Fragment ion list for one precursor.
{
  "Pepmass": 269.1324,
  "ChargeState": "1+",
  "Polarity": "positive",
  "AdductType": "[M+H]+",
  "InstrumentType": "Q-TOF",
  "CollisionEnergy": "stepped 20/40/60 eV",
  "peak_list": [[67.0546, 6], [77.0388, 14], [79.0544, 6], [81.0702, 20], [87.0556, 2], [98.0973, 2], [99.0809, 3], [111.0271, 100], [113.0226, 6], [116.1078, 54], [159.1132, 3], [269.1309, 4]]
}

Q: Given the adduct [M+H]+, what is the neutral mass? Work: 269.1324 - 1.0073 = 268.1251 Da.
18 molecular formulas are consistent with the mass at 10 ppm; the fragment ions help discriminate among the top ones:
C13H20N2O2S +2.1 ppm, 97%
C10H18F2N2O4 +6.2 ppm, 88%
C15H18F2O2 -8.8 ppm, 69%
Taking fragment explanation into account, C13H20N2O2S ranks highest (+2.1 ppm; RDBE 5).
Proposed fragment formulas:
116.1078 C6H14NO+, loss of C7H7NOS
111.0271 C6H7S+, loss of C7H14N2O2
81.0702 C6H9+, loss of C7H12N2O2S
77.0388 C6H5+, loss of C7H16N2O2S
67.0546 C5H7+, loss of C8H14N2O2S
The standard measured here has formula C13H20N2O2S and structure CC(NC(=O)NC1(CO)CCCC1)c1cccs1.
